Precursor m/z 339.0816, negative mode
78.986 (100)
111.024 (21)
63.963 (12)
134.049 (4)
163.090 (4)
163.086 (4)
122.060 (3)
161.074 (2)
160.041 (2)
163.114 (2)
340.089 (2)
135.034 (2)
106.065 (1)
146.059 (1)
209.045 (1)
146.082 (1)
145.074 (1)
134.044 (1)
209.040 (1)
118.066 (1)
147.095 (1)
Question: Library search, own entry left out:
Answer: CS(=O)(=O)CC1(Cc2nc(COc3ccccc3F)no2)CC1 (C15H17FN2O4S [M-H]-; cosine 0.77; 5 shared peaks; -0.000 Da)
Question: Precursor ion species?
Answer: [M-H]-
Question: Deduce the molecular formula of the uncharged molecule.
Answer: C15H17FN2O4S
Question: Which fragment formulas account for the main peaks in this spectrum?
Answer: 163.086 C9H11N2O-; 134.049 C7H6N2O-; 78.986 CH3O2S-; 63.963 O2S-
Question: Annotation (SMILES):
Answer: CS(=O)(=O)CC1(Cc2nc(COc3cccc(F)c3)no2)CC1
Question: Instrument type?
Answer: Bruker timsTOF Pro 2
Question: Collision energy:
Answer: 20/40/60 eV combined
Question: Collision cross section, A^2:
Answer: 175.1
